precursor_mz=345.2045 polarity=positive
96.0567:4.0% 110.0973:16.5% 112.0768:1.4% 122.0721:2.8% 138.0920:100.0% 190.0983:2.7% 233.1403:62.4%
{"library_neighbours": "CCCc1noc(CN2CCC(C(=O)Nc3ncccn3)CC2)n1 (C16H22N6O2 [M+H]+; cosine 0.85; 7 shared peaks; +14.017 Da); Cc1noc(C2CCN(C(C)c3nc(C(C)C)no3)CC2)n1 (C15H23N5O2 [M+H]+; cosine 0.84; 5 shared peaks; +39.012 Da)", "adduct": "[M+H]+", "candidate_formulas": "C17H24N6O2 (+3.3 ppm), C9H29ClN10S (-4.0 ppm), C14H28ClF3N4 (+5.1 ppm), C14H28N6O2S (-6.5 ppm), C18H33O2PS (+9.7 ppm); 37 CHNOPSFCl formulas within 10 ppm", "formula": "C17H24N6O2", "fragments": "233.1403 C12H17N4O+, 138.0920 C8H12NO+, 110.0973 C7H12N+, 96.0567 C4H6N3+", "smiles": "CCCc1noc(C(C)N2CCC(C(=O)Nc3ncccn3)CC2)n1", "instrument": "Bruker timsTOF Pro 2", "collision_energy": "40 eV", "ccs": "187.0"}
